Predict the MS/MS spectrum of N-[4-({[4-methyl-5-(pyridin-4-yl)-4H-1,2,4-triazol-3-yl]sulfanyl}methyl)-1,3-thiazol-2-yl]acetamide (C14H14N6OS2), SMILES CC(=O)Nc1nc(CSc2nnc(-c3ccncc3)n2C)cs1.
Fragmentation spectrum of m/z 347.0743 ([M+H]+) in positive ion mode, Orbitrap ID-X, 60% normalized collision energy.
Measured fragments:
193.0551 / 4 "C8H9N4S+"
155.0279 / 7 "C6H7N2OS+"
126.0375 / 4
113.0170 / 100 "C4H5N2S+"
96.0445 / 3
91.0543 / 3
86.0060 / 4 "C3H4NS+"
70.9951 / 6
69.0447 / 3
68.0495 / 3
43.0179 / 7 "C2H3O+"
